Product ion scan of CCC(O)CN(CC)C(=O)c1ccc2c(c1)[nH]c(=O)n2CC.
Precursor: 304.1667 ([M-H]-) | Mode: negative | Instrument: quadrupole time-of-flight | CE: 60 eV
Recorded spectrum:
mass	132.0334	145.0404	160.0644	186.0307	188.0471	214.0626	215.0704	216.0779
relative abundance	999	92	413	105	244	104	116	413
CCS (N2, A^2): 181.1
